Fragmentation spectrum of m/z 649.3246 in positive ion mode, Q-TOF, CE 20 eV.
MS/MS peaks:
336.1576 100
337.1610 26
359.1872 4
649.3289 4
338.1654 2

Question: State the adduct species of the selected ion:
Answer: [2M+Na]+
Question: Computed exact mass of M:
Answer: 313.1678
Question: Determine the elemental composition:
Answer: C19H23NO3
Question: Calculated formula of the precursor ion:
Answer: C38H46N2NaO6+
Question: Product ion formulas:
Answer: 336.1576 C19H23NNaO3+
